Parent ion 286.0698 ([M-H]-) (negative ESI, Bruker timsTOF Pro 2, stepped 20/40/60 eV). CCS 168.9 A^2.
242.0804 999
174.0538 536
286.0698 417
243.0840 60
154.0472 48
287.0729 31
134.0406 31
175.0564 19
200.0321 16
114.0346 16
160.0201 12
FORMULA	C13H12F3NO3
PRECURSOR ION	C13H11F3NO3-
FRAGMENTS	242.0804 C12H11F3NO-; 174.0538 C8H7F3N-; 154.0472 C8H6F2N-; 134.0406 C8H5FN-
GROUPS	carboxylic acid; amide; benzene ring; trifluoromethyl
SMILES	Cc1ccc(NC(=O)C2CC2C(=O)O)cc1C(F)(F)F
NAME	2-{[4-methyl-3-(trifluoromethyl)phenyl]carbamoyl}cyclopropane-1-carboxylic acid
